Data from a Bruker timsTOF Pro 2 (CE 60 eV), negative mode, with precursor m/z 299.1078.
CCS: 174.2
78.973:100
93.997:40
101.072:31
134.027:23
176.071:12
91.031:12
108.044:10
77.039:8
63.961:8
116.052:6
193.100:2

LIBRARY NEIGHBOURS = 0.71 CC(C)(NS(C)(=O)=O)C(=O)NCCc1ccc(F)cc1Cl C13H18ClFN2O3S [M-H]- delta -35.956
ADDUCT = [M-H]-
CANDIDATE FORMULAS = C13H20N2O4S (+2.3 ppm), C11H25O5PS (-3.2 ppm), C17H12N6 (+9.1 ppm); 43 CHNOPSFCl formulas within 10 ppm
FORMULA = C13H20N2O4S
FRAGMENTS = 176.071 C10H10NO2-, 134.027 C4H8NO2S-, 101.072 C4H9N2O-, 93.997 CH4NO2S-, 78.973 HNO2S-
SMILES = CC(C)(NS(C)(=O)=O)C(=O)NC1CCCc2occc21
